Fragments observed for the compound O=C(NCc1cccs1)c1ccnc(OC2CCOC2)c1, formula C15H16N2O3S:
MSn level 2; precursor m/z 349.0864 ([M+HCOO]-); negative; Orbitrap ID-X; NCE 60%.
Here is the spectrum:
strong (>30%): 44.9976 82.9954 93.0213 94.0292
medium (5-30%): 41.9980
